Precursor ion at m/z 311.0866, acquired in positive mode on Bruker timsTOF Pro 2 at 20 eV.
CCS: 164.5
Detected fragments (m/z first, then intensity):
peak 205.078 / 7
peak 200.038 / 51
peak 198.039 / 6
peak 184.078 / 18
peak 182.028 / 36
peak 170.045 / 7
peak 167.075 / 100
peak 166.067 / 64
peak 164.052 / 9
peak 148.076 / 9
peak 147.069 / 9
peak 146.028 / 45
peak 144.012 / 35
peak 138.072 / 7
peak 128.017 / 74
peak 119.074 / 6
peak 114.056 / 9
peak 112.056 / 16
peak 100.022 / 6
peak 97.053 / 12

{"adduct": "[M+H]+", "neutral_mass": "310.0787", "fragments": "200.038 C8H10NO3S+; 166.067 C9H9FNO+; 148.076 C9H10NO+; 112.056 C6H7FN+; 97.053 C5H7NO+", "formula": "C14H15FN2O3S", "smiles": "Cc1cc(CS(=O)C(C)C(=O)Nc2ccccc2F)no1", "name": "N-(2-fluorophenyl)-2-[(5-methyl-1,2-oxazol-3-yl)methanesulfinyl]propanamide"}
